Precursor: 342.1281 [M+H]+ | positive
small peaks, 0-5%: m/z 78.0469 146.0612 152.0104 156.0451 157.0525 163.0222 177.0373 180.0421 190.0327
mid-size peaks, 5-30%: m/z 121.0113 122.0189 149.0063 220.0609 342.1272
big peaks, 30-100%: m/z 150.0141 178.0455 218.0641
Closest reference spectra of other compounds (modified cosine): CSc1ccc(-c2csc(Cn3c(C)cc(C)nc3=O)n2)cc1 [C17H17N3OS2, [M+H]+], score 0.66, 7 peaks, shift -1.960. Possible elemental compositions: C18H16F5N (+1.6 ppm), C17H24ClNO2S (-2.4 ppm), C9H21FN7O2PS (+2.7 ppm), C18H19N3O2S (+3.0 ppm), C7H19ClF3N7O3 (+5.3 ppm); 65 CHNOPSFCl formulas within 10 ppm. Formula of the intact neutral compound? C18H19N3O2S. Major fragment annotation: 218.0641 C12H12NOS+, 190.0327 C10H8NOS+. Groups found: benzene ring, thiazole, pyrimidine. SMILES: CCOc1ccc(-c2csc(Cn3c(C)cc(C)nc3=O)n2)cc1. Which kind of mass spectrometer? Bruker timsTOF Pro 2. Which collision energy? 20/40/60 eV combined. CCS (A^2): 187.1.
